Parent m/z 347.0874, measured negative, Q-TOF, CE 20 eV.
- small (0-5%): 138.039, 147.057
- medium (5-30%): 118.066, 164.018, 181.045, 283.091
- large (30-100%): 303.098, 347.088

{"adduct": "[M-H]-", "formula": "C17H17FN2O3S", "smiles": "O=C(O)C1CCC(=O)N(CCc2ccccc2F)C1c1cscn1"}
